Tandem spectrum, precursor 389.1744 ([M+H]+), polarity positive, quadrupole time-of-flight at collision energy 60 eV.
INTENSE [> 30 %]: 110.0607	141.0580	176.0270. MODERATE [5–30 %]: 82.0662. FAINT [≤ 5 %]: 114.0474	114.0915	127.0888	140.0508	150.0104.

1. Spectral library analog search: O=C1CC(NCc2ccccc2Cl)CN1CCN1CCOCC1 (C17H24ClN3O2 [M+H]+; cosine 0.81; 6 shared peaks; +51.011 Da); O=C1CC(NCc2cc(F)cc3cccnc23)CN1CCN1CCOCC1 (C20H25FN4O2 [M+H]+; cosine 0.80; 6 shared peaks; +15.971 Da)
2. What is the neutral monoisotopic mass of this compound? 388.1666
3. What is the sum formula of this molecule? C20H25ClN4O2
4. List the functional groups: lactam; secondary amine; tertiary amine; benzene ring; pyridine; morpholine; aryl chloride
5. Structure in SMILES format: O=C1CC(NCc2ccc(Cl)c3cccnc23)CN1CCN1CCOCC1
6. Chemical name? 4-{[(5-chloroquinolin-8-yl)methyl]amino}-1-[2-(morpholin-4-yl)ethyl]pyrrolidin-2-one
